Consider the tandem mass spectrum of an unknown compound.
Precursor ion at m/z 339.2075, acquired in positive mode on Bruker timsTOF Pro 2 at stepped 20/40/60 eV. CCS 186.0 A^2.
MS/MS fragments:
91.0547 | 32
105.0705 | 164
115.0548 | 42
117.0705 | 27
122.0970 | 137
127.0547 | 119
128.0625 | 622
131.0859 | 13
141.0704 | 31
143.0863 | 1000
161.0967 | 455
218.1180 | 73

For [M+H]+ the neutral molecule weighs 339.2075 - 1.0073 = 338.2002.
A 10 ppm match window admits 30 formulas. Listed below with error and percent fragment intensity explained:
C21H26N2O2 +2.4 ppm, 100%
C16H27ClN6 +4.9 ppm, 94%
C14H23FN8O +6.9 ppm, 100%
Parsimony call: C21H26N2O2 (+2.4 ppm, RDBE 10) beats C14H23FN8O, which covers the fragments equally but needs more heteroatom kinds.
Main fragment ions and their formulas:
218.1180 C13H16NO2+, loss of C8H11N
161.0967 C11H13O+, loss of C10H14N2O
143.0863 C11H11+, loss of C10H16N2O2
128.0625 C10H8+, loss of C11H19N2O2
127.0547 C10H7+, loss of C11H20N2O2
122.0970 C8H12N+, loss of C13H15NO2
105.0705 C8H9+, loss of C13H18N2O2
Product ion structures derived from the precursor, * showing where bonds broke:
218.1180 *C(=O)CNC(=O)c1ccccc1CC(C)C
161.0967 *C(=O)c1ccccc1CC(C)C
122.0970 *NCCc1ccccc1
105.0705 *CCc1ccccc1
Candidate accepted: CC(C)Cc1ccccc1C(=O)NCC(=O)NCCc1ccccc1, C21H26N2O2.
